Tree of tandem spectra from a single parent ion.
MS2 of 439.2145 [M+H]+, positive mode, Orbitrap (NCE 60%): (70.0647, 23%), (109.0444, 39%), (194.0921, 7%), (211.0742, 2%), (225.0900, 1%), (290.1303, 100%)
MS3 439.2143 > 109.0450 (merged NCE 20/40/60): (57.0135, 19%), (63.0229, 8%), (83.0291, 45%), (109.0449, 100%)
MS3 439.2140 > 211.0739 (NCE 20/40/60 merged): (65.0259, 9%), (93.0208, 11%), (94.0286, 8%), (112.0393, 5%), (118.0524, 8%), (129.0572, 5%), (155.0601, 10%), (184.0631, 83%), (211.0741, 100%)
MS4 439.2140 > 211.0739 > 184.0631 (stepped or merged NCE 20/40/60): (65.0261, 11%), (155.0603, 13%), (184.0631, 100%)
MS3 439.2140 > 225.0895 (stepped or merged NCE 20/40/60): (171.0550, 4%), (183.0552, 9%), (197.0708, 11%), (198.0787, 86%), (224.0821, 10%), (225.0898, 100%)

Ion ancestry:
C24H28FN4O3+ -(C17H22N4O3)-> C7H6F+
C24H28FN4O3+ -(C11H17FNO2)-> C13H11N3O+
Question: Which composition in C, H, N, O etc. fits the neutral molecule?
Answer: C24H27FN4O3
Question: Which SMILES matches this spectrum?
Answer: O=C(CN1CCC2(CC1)NC(=O)N(Cc1ccc(F)cc1)C2=O)NCCc1ccccc1
